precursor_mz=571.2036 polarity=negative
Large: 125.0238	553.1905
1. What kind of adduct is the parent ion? [M-H]-
2. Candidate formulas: C28H39ClF2N2O2S2 (-0.1 ppm), C26H36O14 (+0.6 ppm), C21H30F2N10O5S (+3.4 ppm), C22H41ClF4N2O4S2 (-4.1 ppm), C17H34F5N8O4PS (+4.8 ppm); 309 CHNOPSFCl formulas within 5 ppm
3. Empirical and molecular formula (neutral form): C26H36O14
4. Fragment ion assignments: 553.1905 C26H33O13-, 125.0238 C6H5O3-
5. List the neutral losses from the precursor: H2O (water) to 553.1905
6. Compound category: Lipids and lipid-like molecules > Prenol lipids
7. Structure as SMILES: C=C1C(O)C2(O)OCC34C(CC5C(C)=CC(OC6OC(CO)C(O)C(O)C6O)C(O)C5(C)C23)OC(=O)C(O)C14O
8. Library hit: Eurycomanol 2-O-
9. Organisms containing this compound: Eurycoma longifolia
10. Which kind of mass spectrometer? Orbitrap ID-X
11. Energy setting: NCE 15%
